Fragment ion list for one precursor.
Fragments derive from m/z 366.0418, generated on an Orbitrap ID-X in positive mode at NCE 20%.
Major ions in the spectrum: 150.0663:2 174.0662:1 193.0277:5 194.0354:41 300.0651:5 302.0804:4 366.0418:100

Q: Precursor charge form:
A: [M+H]+
Q: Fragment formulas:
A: 193.0277 C8H6ClN4+
Q: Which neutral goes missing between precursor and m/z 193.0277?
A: C6H7NO3S
Q: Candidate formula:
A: C14H12ClN5O3S
Q: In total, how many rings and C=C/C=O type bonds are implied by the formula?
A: 11
Q: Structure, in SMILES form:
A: COc1cncc(S(=O)(=O)Nc2ccn(-c3ncccc3Cl)n2)c1
